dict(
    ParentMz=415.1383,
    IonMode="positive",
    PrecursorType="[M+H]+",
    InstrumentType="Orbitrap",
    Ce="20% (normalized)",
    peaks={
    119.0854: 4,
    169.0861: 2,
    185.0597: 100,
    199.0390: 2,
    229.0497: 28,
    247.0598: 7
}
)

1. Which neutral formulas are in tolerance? C14H17F3N10S (-0.1 ppm), C23H21ClF2N2O (-0.1 ppm), C24H19FN4S (-1.0 ppm), C22H22O8 (-1.1 ppm), C11H23F5N6OS2 (+3.7 ppm); 102 CHNOPSFCl formulas within 5 ppm
2. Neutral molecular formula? C22H22O8
3. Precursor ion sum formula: C22H23O8+
4. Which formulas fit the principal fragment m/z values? 247.0598 C13H11O5+; 229.0497 C13H9O4+; 185.0597 C12H9O2+
5. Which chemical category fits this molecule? Lignans, neolignans and related compounds > Lignan lactones > Podophyllotoxins
6. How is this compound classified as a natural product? Shikimates and Phenylpropanoids; Lignans; Arylnaphthalene and aryltetralin lignans
7. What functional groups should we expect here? lactone; alcohol; methoxy; benzene ring
8. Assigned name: (-)-epipodophyllotoxin
9. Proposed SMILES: COc1cc(C2c3cc4c(cc3C(O)C3COC(=O)C23)OCO4)cc(OC)c1OC
10. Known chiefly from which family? Berberidaceae
